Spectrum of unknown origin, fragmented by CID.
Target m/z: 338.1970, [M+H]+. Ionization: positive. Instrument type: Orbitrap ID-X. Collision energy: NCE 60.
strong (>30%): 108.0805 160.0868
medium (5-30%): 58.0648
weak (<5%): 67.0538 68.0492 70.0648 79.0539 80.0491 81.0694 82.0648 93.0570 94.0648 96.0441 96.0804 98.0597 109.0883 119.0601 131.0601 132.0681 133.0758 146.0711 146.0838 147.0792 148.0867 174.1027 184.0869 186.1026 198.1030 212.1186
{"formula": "C19H23N5O", "smiles": "Cc1cc(CN2CC3CN(c4nc5ccccc5n4C)CC3C2)no1", "name": "1-methyl-2-{5-[(5-methyl-1,2-oxazol-3-yl)methyl]-octahydropyrrolo[3,4-c]pyrrol-2-yl}-1H-1,3-benzodiazole"}
